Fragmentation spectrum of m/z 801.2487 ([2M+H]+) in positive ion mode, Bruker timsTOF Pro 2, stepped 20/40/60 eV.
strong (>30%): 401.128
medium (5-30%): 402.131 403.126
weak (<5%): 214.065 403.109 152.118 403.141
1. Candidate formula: C19H20N4O4S
2. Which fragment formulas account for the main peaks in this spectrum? 401.128 C19H21N4O4S+
3. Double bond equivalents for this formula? 12
4. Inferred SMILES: O=C(Nc1ccc(S(=O)(=O)N2CCC(c3ncc[nH]3)CC2)cc1)c1ccco1
